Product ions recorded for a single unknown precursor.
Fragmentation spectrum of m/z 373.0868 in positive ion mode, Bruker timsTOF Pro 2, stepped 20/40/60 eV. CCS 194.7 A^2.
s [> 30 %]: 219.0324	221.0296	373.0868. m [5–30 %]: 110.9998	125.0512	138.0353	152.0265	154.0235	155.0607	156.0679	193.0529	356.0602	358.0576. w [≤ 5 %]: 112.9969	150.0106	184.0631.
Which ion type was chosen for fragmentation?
[M+H]+
Based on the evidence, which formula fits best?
C18H14ClFN4O2
Compound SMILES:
Cc1c(C(=O)Nc2ccc(C(N)=O)cc2F)cnn1-c1cccc(Cl)c1
